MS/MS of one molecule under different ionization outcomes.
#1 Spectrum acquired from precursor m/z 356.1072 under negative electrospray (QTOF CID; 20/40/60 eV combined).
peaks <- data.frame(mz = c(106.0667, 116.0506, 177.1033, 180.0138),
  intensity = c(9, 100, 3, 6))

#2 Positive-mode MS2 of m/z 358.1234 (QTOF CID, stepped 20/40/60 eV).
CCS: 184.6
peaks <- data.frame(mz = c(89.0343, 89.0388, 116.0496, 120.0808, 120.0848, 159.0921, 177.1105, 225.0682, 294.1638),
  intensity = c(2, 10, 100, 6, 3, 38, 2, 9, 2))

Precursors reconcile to 357.1145 from 356.1072 as [M-H]-; 357.1161 from 358.1234 as [M+H]+.
- Which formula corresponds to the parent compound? C18H19N3O3S
- Identify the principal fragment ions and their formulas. from the [M-H]- precursor, 180.0138 C8H6NO2S-; 116.0506 C8H6N-; 106.0667 C7H8N-
- Enter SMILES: Cc1ccccc1NC(=O)CN(C)S(=O)(=O)Cc1ccc(C#N)cc1
- Structure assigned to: 2-[N-methyl(4-cyanophenyl)methanesulfonamido]-N-(2-methylphenyl)acetamide
